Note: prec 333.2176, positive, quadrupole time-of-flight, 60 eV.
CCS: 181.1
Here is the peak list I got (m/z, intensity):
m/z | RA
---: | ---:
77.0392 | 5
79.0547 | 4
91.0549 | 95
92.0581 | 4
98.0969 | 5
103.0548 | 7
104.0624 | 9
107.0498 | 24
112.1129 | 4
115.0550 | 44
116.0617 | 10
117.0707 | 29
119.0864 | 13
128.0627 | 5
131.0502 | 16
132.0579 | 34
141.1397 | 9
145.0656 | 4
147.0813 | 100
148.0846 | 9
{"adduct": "[M+H]+", "formula": "C19H28N2O3", "groups": "amide; alcohol; methoxy; tertiary amine; benzene ring; piperazine", "smiles": "COc1ccc2c(c1)C(C(=O)N1CCN(CC(C)(C)O)CC1)CC2"}
